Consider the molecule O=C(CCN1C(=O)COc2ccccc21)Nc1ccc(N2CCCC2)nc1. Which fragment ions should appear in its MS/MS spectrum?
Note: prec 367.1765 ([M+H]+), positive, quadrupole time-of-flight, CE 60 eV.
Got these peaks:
77.0386=12
107.0490=22
109.0636=11
122.0715=40
123.0555=15
134.0605=95
136.0961=17
147.0559=15
162.1034=16
163.1108=16
164.0827=10
164.1181=17
176.0824=100
188.0823=12
216.1138=69
218.1295=68
